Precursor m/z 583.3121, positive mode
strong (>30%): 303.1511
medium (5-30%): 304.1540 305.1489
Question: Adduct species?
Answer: [2M+Na]+
Question: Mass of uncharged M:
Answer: 280.1609
Question: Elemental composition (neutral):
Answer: C15H24N2OS
Question: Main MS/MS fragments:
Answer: 303.1511 C15H24N2NaOS+
Question: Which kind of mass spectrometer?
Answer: Bruker timsTOF Pro 2
Question: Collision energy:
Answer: 20 eV
Question: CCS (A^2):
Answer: 244.9
